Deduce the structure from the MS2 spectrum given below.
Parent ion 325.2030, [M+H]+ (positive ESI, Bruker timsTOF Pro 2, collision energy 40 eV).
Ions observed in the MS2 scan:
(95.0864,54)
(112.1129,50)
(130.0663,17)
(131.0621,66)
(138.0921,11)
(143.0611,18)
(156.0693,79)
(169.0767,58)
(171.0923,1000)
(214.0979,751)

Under [M+H]+, neutral M equals 325.2030 - 1.0073 = 324.1957 Da.
Within 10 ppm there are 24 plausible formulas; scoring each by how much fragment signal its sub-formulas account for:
C19H24N4O +2.2 ppm, 100%
C11H28N6O3S +4.2 ppm, 95%
C12H21FN10 +7.0 ppm, 97%
Most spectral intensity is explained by C19H24N4O; it sits at +2.2 ppm with RDBE 10.
Can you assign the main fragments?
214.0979 C12H12N3O+, loss of C7H13N
171.0923 C11H11N2+, loss of C8H14N2O
169.0767 C11H9N2+, loss of C8H16N2O
156.0693 C10H8N2+, loss of C9H17N2O
131.0621 C8H7N2+, loss of C11H18N2O
112.1129 C7H14N+, loss of C12H11N3O
95.0864 C7H11+, loss of C12H14N4O
Annotated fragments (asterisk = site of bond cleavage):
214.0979 *C(=O)NCc1nc2ccccc2n1C1CC1
171.0923 *Cc1nc2ccccc2n1C1CC1
169.0767 *Cc1nc2ccccc2n1C1CC1
156.0693 *c1nc2ccccc2n1C1CC1
Structure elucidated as O=C(NCc1nc2ccccc2n1C1CC1)N1CCCC2(CC2)C1; its formula is C19H24N4O.
